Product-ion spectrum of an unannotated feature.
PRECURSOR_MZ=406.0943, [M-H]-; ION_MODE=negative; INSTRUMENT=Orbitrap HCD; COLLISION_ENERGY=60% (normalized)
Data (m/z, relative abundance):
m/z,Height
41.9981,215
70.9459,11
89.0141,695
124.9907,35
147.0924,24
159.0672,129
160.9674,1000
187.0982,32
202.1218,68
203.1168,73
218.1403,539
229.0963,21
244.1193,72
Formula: C17H19Cl2N7O
Smiles: c1(C)nn(C)c2nc(NNC(=O)Nc3cc(Cl)nc(Cl)c3)cc(C(C)C)c12
